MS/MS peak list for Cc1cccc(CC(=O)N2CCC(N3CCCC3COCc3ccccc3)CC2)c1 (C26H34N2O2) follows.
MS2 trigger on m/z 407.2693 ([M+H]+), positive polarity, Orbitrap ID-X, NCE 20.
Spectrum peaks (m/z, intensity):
moz:84.0805 | height:5 | assignment:C5H10N+ / moz:91.0539 | height:5 | assignment:C7H7+ / moz:204.1382 | height:4 | assignment:C13H18NO+ / moz:299.2120 | height:10 | assignment:C19H27N2O+ / moz:407.2696 | height:100 | assignment:C26H35N2O2+
